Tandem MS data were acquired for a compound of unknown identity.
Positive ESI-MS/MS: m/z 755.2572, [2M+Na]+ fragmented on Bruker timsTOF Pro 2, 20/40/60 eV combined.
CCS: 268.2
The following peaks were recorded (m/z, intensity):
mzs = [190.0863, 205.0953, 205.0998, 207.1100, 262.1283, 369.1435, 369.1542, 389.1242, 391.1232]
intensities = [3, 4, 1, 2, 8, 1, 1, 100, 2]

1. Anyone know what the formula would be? C18H23ClN2O4
2. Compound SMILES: CC(Oc1ccccc1Cl)C(=O)NC1CCN(C2CCOCC2)C1=O
3. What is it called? 2-(2-chlorophenoxy)-N-[1-(oxan-4-yl)-2-oxopyrrolidin-3-yl]propanamide
